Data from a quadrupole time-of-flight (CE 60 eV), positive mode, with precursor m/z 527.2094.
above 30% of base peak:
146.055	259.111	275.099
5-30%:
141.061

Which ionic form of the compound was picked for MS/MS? [2M+Na]+
What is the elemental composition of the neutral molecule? C12H16N2O4
